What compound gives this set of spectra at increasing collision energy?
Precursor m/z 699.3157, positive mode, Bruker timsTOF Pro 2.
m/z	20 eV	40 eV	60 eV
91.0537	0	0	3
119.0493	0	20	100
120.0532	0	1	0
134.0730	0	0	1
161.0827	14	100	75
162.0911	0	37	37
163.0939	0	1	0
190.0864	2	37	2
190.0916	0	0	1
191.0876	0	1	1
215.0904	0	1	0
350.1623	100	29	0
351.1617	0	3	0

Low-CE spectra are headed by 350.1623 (C19H20N5O2+); high-CE spectra are headed by 119.0493 (C8H7O+).
Name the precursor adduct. [2M+H]+. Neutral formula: C19H19N5O2. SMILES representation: CC(NC(=O)c1cccc(C)c1)C(=O)Nc1ccc(-c2nnc[nH]2)cc1.
